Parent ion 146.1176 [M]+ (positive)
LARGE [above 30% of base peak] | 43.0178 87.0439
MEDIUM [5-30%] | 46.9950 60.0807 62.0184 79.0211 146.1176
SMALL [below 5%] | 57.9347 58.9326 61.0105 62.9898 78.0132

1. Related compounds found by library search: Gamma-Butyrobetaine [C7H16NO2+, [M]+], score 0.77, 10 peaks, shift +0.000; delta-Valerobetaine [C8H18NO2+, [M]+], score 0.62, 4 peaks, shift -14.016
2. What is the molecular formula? C7H16NO2+
3. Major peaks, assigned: 87.0439 C4H7O2+; 60.0807 C3H10N+; 43.0178 C2H3O+
4. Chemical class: Organonitrogen compounds / Quaternary ammonium salts
5. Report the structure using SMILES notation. CC(=O)OCC[N+](C)(C)C
6. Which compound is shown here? acetylcholine
7. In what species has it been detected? Homo sapiens
8. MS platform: Orbitrap ID-X
9. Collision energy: stepped or merged NCE 15/20/60
